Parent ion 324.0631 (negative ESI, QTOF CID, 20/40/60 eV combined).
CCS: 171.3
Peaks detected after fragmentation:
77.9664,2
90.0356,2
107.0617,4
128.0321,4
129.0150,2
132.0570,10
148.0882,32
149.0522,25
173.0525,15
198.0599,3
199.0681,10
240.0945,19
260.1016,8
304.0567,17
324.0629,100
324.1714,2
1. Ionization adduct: [M-H]-
2. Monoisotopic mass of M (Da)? 325.0697
3. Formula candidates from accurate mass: C14H13F2N3O2S (+2.2 ppm), C11H12ClF4N5 (-4.2 ppm), C16H12ClN5O (-8.2 ppm), C11H15Cl2F2N5 (+9.6 ppm); 75 CHNOPSFCl formulas within 10 ppm
4. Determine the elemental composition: C14H13F2N3O2S
5. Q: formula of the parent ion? C14H12F2N3O2S-
6. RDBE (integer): 9
7. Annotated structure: Cc1nc(NS(=O)(=O)c2cc(F)ccc2F)cc(C2CC2)n1
